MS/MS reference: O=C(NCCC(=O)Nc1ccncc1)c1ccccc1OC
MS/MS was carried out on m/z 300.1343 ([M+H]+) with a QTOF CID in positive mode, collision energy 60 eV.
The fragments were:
(77.039;27)  (78.034;6)  (79.055;3)  (92.026;11)
(95.061;100)  (96.045;8)  (120.021;3)  (135.045;93)
